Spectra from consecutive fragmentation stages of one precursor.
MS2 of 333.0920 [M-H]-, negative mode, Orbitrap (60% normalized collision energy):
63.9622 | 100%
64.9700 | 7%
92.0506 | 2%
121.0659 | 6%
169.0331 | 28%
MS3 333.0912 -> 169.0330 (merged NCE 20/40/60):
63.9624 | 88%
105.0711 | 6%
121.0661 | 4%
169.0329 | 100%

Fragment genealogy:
C16H17N2O4S- -(C8H8N2O2)-> C8H9O2S-
Question: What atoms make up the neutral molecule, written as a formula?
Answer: C16H18N2O4S
Question: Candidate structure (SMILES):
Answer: C(C)c1ccccc1S(=O)(=O)N(CC(=O)O)Cc1cccnc1
